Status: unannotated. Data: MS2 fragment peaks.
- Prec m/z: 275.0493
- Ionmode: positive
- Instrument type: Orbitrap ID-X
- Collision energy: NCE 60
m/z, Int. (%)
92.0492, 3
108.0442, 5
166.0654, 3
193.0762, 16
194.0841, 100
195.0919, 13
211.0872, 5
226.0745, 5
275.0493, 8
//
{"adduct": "[M+H]+", "neutral_mass": "274.0412", "precursor_ion": "C13H11N2O3S+", "fragments": "195.0919 C13H11N2+; 194.0841 C13H10N2+; 193.0762 C13H9N2+", "neutral_losses": "O3S (sulfur trioxide) to 195.0919", "formula": "C13H10N2O3S", "rdbe": "10", "class": "Phenylbenzimidazoles", "groups": "sulfonic acid, benzene ring, imidazole", "name": "Ensulizole", "smiles": "O=S(=O)(O)c1ccc2nc(-c3ccccc3)[nH]c2c1"}
